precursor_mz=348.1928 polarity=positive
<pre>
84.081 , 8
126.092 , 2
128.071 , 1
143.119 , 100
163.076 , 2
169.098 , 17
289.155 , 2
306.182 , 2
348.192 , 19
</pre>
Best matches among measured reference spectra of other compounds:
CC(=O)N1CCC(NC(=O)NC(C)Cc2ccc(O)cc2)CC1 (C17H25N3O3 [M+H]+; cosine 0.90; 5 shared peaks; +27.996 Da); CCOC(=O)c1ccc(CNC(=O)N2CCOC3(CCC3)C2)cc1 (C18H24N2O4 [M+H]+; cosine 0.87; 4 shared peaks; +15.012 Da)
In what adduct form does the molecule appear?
[M+H]+
Candidate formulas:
C18H25N3O4 (+2.9 ppm), C16H22FN7O (-4.2 ppm), C15H29ClF3NO2 (+4.7 ppm), C13H26ClN7O2 (+5.4 ppm), C14H27FN5O2P (-9.0 ppm); 35 CHNOPSFCl formulas within 10 ppm
Elemental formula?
C18H25N3O4
Can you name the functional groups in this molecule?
amide; urea; benzene ring; piperidine
Compound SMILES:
c1c(CCNC(=O)N2CCCC(NC(C)=O)C2)ccc2c1OCCO2
State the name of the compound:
N-[2-(2,3-dihydro-1,4-benzodioxin-6-yl)ethyl]-3-acetamidopiperidine-1-carboxamide
MS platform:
Bruker timsTOF Pro 2
Energy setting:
20 eV
Collision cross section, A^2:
176.9
